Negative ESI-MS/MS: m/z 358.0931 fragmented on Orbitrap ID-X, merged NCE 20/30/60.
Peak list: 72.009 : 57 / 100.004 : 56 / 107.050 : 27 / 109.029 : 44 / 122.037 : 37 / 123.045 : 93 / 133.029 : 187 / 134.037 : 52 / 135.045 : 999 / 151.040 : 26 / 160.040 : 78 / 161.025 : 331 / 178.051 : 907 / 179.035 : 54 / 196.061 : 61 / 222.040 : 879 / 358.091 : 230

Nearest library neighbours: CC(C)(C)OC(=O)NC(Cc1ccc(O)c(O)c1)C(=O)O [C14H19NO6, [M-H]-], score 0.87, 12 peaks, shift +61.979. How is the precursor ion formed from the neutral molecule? [M-H]-. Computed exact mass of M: 359.1005. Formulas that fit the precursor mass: C18H17NO7 (-0.3 ppm), C14H22ClN5S2 (-0.4 ppm), C17H12F3N5O (+2.7 ppm); 47 CHNOPSFCl formulas within 5 ppm. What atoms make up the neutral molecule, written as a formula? C18H17NO7. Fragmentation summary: 222.040 C10H8NO5-; 178.051 C9H8NO3-; 135.045 C8H7O2-.
